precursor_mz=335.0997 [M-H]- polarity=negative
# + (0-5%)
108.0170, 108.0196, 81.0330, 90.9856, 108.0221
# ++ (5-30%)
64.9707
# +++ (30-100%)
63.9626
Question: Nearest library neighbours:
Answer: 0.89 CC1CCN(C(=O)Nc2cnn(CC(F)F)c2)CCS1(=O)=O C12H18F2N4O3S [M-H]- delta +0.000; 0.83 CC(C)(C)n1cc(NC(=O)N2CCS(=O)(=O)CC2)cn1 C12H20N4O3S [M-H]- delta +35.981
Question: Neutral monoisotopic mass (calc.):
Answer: 336.1068
Question: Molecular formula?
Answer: C12H18F2N4O3S
Question: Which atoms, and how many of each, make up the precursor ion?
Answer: C12H17F2N4O3S-
Question: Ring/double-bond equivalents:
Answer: 5
Question: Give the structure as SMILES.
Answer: CC1CN(C(=O)Nc2cnn(CC(F)F)c2)CCS(=O)(=O)C1
Question: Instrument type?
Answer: Bruker timsTOF Pro 2
Question: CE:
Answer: 60 eV
Question: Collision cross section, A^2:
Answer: 175.2
